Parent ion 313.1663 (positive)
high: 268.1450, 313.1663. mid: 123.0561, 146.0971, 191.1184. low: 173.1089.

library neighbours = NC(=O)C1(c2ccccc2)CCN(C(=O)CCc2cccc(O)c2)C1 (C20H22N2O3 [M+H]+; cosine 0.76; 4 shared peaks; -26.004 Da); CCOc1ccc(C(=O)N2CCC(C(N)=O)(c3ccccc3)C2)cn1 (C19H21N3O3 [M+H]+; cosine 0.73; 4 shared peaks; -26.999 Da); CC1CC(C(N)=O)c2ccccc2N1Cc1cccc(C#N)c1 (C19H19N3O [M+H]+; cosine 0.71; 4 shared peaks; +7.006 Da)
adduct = [M+H]+
formula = C17H20N4O2
fragments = 268.1450 C16H18N3O+, 146.0971 C10H12N+, 123.0561 C6H7N2O+
groups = amide; benzene ring; pyrrolidine; pyrazole
smiles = CCc1cc(C(=O)N2CCC(C(N)=O)(c3ccccc3)C2)[nH]n1
instrument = Bruker timsTOF Pro 2
collision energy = 20 eV
ccs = 174.8
